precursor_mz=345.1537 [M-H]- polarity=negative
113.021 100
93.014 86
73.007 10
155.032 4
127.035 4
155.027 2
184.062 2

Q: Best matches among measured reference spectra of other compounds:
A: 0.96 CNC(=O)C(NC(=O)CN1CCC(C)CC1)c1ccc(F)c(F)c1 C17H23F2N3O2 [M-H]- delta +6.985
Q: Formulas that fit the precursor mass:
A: C18H20F2N4O (+1.3 ppm), C12H22N6O6 (+2.6 ppm), C12H23ClN8O2 (-6.6 ppm), C18H25F3OS (+9.1 ppm), C16H30Cl2F2O (-9.2 ppm); 59 CHNOPSFCl formulas within 10 ppm
Q: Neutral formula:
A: C18H20F2N4O
Q: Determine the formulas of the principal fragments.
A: 113.021 C6H3F2-, 93.014 C6H2F-, 73.007 C6H-
Q: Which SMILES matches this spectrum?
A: CCc1ncc2c(n1)CN(CC(=O)NCc1cc(F)cc(F)c1)CC2
Q: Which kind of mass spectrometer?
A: Bruker timsTOF Pro 2
Q: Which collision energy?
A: 60 eV
Q: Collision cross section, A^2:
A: 187.7
